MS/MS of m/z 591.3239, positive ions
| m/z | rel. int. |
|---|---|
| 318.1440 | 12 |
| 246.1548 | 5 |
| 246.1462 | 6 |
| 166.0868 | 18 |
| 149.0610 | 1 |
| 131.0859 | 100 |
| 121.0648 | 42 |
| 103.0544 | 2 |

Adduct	[2M+H]+
Neutral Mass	295.1572
Formula	C19H21NO2
Fragments	166.0868 C9H12NO2+, 131.0859 C10H11+, 121.0648 C8H9O+
Smiles	CC(C(=O)NC1CCCc2ccccc21)c1cccc(O)c1
Instrument	Bruker timsTOF Pro 2
Collision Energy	60 eV
Ccs	240.8
